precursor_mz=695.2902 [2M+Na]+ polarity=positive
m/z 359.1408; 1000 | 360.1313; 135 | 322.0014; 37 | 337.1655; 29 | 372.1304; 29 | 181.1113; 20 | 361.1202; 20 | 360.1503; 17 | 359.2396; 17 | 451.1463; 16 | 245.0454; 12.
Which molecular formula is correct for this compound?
C17H24N2O3S
MS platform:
Bruker timsTOF Pro 2
Which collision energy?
40 eV
CCS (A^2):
266.9
